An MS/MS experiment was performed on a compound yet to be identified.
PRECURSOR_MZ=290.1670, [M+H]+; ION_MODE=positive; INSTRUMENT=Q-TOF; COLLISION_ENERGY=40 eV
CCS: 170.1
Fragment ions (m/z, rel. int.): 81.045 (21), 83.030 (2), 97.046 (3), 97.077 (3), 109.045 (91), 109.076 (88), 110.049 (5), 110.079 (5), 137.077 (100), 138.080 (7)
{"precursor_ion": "C16H21FN3O+", "diagnostic_ions": "109.045 = fluorobenzyl", "formula": "C16H20FN3O", "smiles": "CCn1ccnc1CNC(=O)C(C)(C)c1ccc(F)cc1", "name": "N-[(1-ethyl-1H-imidazol-2-yl)methyl]-2-(4-fluorophenyl)-2-methylpropanamide"}
